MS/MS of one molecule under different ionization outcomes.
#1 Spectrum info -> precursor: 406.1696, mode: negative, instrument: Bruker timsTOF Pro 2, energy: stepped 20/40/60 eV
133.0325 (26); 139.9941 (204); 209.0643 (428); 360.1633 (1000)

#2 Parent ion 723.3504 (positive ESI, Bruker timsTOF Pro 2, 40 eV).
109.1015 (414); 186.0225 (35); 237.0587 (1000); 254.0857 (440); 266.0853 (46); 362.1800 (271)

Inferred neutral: 361.1714 from 406.1696 as [M+HCOO]-; 361.1716 from 723.3504 as [2M+H]+
FORMULA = C20H27NO3S
FRAGMENTS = from the [M+HCOO]- precursor, 360.1633 C20H26NO3S-; 209.0643 C11H13O2S-; 139.9941 C6H4O2S-
SMILES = O=C(NCC1(C2CC2)CCC1)c1ccc(S(=O)(=O)C2CCCC2)cc1
NAME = 4-(cyclopentanesulfonyl)-N-[(1-cyclopropylcyclobutyl)methyl]benzamide
